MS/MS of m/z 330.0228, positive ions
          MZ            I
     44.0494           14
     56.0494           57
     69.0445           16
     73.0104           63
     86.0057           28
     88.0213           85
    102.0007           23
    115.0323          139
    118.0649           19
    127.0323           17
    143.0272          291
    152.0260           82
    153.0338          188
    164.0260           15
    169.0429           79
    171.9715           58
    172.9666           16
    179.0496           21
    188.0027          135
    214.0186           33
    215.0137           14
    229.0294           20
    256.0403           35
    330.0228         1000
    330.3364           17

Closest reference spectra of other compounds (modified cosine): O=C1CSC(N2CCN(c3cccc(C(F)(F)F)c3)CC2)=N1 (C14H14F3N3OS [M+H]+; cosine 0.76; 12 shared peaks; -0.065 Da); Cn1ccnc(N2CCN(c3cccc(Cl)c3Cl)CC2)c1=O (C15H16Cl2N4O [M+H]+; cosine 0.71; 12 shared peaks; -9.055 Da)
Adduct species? [M+H]+
Formula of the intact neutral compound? C13H13Cl2N3OS
Structural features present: aniline nitrogen, thioether, benzene ring, piperazine, aryl chloride
What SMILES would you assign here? O=C1CSC(N2CCN(c3ccc(Cl)c(Cl)c3)CC2)=N1
Instrument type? Orbitrap ID-X
Collision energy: merged NCE 20/45/60
